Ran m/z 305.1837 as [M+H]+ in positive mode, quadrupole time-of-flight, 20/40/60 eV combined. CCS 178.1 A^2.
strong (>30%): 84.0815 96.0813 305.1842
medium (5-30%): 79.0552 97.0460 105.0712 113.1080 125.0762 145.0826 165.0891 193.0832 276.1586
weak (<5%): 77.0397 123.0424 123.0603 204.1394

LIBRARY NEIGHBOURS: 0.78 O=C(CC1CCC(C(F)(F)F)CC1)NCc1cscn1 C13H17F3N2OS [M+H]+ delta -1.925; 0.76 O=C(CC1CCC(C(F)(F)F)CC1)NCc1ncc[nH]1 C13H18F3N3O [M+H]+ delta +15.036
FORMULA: C15H23F3N2O
PRECURSOR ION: C15H24F3N2O+
RDBE: 4
GROUPS: amide, primary amine, trifluoromethyl
SMILES: NC1CC12CC(NC(=O)CC1CCC(C(F)(F)F)CC1)C2
